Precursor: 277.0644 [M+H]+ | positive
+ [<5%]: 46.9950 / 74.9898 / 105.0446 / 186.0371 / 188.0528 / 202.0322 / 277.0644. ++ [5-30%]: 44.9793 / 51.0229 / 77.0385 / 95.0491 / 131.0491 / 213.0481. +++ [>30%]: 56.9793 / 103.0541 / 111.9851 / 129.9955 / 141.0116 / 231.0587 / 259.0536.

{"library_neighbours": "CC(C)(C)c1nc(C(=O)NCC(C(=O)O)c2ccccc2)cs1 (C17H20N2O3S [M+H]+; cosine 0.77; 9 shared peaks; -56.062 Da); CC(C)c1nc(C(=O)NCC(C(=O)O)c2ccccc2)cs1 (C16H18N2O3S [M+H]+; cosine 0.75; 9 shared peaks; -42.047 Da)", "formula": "C13H12N2O3S", "precursor_ion": "C13H13N2O3S+", "fragments": "259.0536 C13H11N2O2S+, 231.0587 C12H11N2OS+, 111.9851 C4H2NOS+", "groups": "carboxylic acid, amide, benzene ring, thiazole", "smiles": "O=C(NCC(C(=O)O)c1ccccc1)c1cscn1", "instrument": "Orbitrap ID-X, MSn scans merged into one pseudo-MS2", "collision_energy": "stepped or merged NCE 15/20/40/60"}
